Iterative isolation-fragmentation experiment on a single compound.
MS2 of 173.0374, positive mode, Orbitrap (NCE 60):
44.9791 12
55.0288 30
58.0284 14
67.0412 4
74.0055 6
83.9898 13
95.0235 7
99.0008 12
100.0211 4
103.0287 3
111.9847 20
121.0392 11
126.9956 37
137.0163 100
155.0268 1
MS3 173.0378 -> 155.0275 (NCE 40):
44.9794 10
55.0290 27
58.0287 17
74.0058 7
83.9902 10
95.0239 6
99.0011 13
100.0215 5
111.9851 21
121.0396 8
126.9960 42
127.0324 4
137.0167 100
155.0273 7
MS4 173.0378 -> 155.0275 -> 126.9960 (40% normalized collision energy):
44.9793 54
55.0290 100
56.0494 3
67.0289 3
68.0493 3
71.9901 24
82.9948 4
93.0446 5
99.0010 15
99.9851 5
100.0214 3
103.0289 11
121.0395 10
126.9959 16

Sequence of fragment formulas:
C6H9N2O2S+ -(H2O)-> C6H7N2OS+ -(C2H4)-> C4H3N2OS+
Which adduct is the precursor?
[M+H]+
What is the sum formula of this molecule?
C6H8N2O2S
Structure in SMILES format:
CCNc1scnc1C(=O)O
Title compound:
5-(ethylamino)-1,3-thiazole-4-carboxylic acid
